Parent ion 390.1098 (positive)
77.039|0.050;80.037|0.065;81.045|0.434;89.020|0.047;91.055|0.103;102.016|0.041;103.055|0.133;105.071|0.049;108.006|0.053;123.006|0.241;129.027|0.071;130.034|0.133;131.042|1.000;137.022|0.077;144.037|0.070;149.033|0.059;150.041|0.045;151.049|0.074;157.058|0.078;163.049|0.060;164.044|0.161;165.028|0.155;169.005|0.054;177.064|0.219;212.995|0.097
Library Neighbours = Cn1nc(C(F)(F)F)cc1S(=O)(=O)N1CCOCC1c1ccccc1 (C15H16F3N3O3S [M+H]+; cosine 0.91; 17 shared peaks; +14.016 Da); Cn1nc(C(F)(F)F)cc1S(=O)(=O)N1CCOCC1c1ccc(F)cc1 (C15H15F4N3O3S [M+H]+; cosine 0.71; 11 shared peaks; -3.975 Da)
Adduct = [M+H]+
Candidate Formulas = C16H18F3N3O3S (+1.1 ppm), C15H29Cl2NO2S2 (+2.2 ppm), C21H21ClFNOS (+2.3 ppm), C16H16ClN7O3 (+5.7 ppm); 154 CHNOPSFCl formulas within 10 ppm
Formula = C16H18F3N3O3S
Smiles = CC1CN(S(=O)(=O)c2cc(C(F)(F)F)nn2C)C(c2ccccc2)CO1
Name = 2-methyl-4-{[1-methyl-3-(trifluoromethyl)-1H-pyrazol-5-yl]sulfonyl}-5-phenylmorpholine
Instrument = Bruker timsTOF Pro 2
Collision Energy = 60 eV
Ccs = 176.7
